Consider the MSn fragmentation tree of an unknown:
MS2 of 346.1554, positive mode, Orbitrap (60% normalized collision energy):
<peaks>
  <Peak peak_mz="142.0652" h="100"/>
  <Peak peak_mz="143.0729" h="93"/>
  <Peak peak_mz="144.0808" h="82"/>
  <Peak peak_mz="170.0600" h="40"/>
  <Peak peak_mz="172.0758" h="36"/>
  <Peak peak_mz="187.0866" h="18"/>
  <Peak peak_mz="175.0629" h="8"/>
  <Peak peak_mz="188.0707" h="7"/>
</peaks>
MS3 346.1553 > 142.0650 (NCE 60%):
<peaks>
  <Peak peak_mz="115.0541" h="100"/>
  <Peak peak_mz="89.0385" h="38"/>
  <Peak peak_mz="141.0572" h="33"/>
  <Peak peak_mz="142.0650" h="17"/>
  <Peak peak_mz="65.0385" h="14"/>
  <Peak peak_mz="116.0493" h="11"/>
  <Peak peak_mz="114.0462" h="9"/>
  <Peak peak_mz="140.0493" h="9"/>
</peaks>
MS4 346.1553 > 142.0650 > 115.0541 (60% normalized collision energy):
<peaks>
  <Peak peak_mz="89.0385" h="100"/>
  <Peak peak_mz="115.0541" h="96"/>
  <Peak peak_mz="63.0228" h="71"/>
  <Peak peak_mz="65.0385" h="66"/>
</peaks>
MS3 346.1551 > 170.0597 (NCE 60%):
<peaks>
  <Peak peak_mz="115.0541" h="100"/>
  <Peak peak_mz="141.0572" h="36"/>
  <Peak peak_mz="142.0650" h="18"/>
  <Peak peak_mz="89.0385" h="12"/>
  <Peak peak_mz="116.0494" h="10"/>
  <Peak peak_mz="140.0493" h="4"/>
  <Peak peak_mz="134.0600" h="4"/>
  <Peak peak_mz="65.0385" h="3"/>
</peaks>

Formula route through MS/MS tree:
C21H20N3O2+ -(C11H12N2O2)-> C10H8N+ -(CHN)-> C9H7+
C21H20N3O2+ -(C10H12N2O)-> C11H8NO+
What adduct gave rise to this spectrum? [M+H]+
What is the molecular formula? C21H19N3O2
Structure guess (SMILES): Cc1ccnc2ccc(C(=O)N3Cc4ccccc4CC3C(N)=O)cc12
